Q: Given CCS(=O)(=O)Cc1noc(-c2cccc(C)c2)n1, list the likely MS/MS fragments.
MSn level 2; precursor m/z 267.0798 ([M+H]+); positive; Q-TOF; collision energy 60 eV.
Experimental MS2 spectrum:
65.0388/7
91.0545/100
117.0578/3
118.0653/3
119.0497/18
142.0652/3
CCS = 156.8
